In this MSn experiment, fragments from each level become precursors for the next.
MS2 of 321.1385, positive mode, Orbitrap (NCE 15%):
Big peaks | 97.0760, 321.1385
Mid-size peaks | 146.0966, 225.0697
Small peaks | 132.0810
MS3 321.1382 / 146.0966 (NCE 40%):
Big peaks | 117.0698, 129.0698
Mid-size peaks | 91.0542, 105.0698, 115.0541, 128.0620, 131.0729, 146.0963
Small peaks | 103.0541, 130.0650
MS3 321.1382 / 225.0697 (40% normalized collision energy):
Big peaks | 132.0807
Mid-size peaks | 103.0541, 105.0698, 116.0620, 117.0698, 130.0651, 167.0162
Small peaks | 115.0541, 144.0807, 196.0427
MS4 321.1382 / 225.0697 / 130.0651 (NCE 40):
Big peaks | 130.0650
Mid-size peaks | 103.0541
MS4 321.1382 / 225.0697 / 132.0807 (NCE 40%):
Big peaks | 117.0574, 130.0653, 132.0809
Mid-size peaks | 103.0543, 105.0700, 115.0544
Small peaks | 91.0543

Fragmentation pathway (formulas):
C15H21N4O2S+, minus C5H9N3O2S gives C10H12N+
C15H21N4O2S+, minus C5H8N2 gives C10H13N2O2S+, minus CH5NO2S gives C9H8N+
C15H21N4O2S+, minus C5H8N2 gives C10H13N2O2S+, minus CH3NO2S gives C9H10N+
1. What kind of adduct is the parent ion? [M+H]+
2. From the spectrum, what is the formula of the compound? C15H20N4O2S
3. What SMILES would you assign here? Cc1nn(C)cc1S(=O)(=O)NCC1Cc2ccccc2CN1
